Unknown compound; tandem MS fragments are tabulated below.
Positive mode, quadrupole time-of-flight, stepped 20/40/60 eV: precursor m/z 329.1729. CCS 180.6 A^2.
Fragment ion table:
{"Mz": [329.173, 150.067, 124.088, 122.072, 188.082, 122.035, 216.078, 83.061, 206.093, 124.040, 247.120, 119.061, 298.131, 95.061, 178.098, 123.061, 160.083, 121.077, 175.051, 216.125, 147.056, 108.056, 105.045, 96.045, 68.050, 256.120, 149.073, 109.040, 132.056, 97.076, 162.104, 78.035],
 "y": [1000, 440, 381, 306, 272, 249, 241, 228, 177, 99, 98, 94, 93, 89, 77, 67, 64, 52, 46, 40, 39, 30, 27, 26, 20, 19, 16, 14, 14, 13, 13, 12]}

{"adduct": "[M+H]+", "neutral_mass": "328.1648", "precursor_ion": "C16H21N6O2+", "fragments": "216.078 C11H10N3O2+, 206.093 C10H12N3O2+, 188.082 C10H10N3O+, 150.067 C7H8N3O+, 124.088 C6H10N3+, 122.072 C6H8N3+, 122.035 C5H4N3O+, 83.061 C4H7N2+", "formula": "C16H20N6O2", "smiles": "CN1C(=O)CC(C(=O)N2CCCc3n[nH]cc32)C1c1nccn1C"}
